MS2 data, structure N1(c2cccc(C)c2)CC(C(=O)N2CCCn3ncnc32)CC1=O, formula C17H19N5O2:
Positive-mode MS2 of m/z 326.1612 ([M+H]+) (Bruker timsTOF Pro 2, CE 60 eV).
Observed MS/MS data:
	91.055 : 50
	93.070 : 5
	97.051 : 30
	106.066 : 11
	118.066 : 6
	120.081 : 67
	125.083 : 100
	130.066 : 9
	131.073 : 11
	134.061 : 5
	137.083 : 29
	146.097 : 5
	156.081 : 5
	174.092 : 5
	179.093 : 13
	191.094 : 9
CCS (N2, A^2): 182.9
